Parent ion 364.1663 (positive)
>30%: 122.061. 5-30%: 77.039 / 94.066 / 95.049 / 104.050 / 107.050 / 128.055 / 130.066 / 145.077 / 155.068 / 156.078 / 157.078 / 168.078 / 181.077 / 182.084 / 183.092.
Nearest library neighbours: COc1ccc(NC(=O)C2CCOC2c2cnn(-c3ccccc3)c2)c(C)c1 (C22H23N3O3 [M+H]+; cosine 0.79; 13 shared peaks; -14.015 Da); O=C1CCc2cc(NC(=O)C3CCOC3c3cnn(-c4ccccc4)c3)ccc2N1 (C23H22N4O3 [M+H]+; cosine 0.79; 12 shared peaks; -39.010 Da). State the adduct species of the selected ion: [M+H]+. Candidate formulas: C21H21N3O3 (+2.0 ppm), C13H22F5N3O3 (+2.5 ppm), C15H29ClF3NOS (-5.6 ppm); 71 CHNOPSFCl formulas within 10 ppm. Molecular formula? C21H21N3O3. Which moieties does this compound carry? amide; phenol; benzene ring; pyrazole. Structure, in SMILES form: Cc1cc(NC(=O)C2CCOC2c2cnn(-c3ccccc3)c2)ccc1O. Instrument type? Bruker timsTOF Pro 2. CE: 60 eV. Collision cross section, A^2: 197.9.
